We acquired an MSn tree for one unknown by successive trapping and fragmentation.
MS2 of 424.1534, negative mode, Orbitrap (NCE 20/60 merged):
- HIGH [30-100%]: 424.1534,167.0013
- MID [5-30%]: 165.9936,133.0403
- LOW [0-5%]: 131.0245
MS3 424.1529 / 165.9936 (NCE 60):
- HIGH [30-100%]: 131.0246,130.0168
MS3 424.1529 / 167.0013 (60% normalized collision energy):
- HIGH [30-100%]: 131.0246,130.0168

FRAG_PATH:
C22H23ClN5O2-, minus C15H19N3O gives C7H4ClN2O-
Adduct	[M-H]-
Formula	C22H24ClN5O2
Class	Benzimidazoles
Name	domperidone
Smiles	O=c1[nH]c2ccccc2n1CCCN1CCC(n2c(=O)[nH]c3cc(Cl)ccc32)CC1
